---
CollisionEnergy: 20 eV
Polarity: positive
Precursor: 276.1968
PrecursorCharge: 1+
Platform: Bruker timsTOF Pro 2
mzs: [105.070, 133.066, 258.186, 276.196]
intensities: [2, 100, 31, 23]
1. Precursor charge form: [M+H]+
2. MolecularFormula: C17H25NO2
3. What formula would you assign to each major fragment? 258.186 C17H24NO+, 133.066 C9H9O+
4. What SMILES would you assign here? CCCC1(O)CCN(C(=O)c2c(C)cccc2C)CC1
